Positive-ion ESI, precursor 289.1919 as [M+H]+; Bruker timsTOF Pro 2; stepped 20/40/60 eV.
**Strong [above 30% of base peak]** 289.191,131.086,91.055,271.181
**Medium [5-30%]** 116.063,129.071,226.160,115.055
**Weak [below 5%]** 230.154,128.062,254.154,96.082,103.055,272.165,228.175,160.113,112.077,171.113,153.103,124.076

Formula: C17H24N2O2
Smiles: NC(=O)CC1(O)CCCN(CCC=Cc2ccccc2)C1
